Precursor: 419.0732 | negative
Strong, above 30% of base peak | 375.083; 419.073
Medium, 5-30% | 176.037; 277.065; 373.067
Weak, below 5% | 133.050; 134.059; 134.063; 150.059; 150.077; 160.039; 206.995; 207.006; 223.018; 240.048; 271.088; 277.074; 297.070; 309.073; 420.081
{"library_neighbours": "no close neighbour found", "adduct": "[M+HCOO]-", "formula": "C15H16F2N2O5S", "fragments": "375.083 C15H17F2N2O5S-, 373.067 C15H15F2N2O5S-, 277.065 C13H13N2O3S-", "neutral_losses": "CH2O2 (formic acid from the adduct) to 373.067", "smiles": "CN1C(=O)c2ccc(S(=O)(=O)N3CCC(F)(F)C(CO)C3)cc2C1=O", "instrument": "Bruker timsTOF Pro 2", "collision_energy": "20/40/60 eV combined", "ccs": "185.3"}
